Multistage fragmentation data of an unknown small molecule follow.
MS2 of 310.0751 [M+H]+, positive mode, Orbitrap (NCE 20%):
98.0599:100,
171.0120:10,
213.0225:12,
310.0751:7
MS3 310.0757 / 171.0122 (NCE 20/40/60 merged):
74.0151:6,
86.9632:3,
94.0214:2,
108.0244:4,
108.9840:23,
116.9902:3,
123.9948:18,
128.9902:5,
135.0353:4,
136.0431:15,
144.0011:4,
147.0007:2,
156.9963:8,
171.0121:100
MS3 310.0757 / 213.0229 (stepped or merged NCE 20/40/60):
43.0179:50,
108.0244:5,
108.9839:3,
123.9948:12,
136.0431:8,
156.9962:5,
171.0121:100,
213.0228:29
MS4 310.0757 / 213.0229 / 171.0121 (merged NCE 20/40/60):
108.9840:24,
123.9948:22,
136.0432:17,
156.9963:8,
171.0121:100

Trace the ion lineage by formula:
C14H14ClFN3O2+, minus C7H9NO2 gives C7H5ClFN2+
C14H14ClFN3O2+, minus C5H7NO gives C9H7ClFN2O+, minus C2H2O gives C7H5ClFN2+
Identify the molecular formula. C14H13ClFN3O2
Structural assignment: O=C1CCCC(Cc2nc(-c3ccc(Cl)cc3F)no2)N1
Compound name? 6-{[3-(4-chloro-2-fluorophenyl)-1,2,4-oxadiazol-5-yl]methyl}piperidin-2-one
